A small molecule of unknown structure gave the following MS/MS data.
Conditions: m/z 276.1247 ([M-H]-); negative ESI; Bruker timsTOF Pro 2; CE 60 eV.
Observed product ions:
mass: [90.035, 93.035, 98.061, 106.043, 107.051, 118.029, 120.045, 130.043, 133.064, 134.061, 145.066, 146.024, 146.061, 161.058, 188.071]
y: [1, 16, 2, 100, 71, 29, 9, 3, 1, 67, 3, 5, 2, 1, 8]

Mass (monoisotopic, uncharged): 277.1314. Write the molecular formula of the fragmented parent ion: C15H18NO4-. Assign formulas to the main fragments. 188.071 C11H10NO2-, 134.061 C8H8NO-, 120.045 C7H6NO-, 118.029 C7H4NO-, 107.051 C7H7O-, 106.043 C7H6O-, 93.035 C6H5O-. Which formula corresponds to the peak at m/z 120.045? C7H6NO-. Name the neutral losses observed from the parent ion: C4H8O2 (C4H8O2) to 188.071. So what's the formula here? C15H19NO4. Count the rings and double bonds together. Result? 7. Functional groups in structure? carboxylic acid; amide; benzene ring. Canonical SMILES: CCOc1ccccc1CN(C)C(=O)C1(C(=O)O)CC1.
